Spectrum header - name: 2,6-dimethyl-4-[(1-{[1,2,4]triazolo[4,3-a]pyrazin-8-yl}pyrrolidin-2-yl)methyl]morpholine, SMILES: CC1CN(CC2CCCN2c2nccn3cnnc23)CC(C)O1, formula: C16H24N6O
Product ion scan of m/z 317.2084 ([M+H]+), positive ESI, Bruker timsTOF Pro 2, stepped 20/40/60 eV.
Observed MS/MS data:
INTENSE [above 30% of base peak]	202.109 [C10H12N5+]; 317.209 [C16H25N6O+]
MODERATE [5-30%]	121.051 [C5H5N4+]; 148.062 [C6H6N5+]; 160.063 [C7H6N5+]; 174.078 [C8H8N5+]
FAINT [below 5%]	94.040; 136.062 [C5H6N5+]; 147.067 [C7H7N4+]
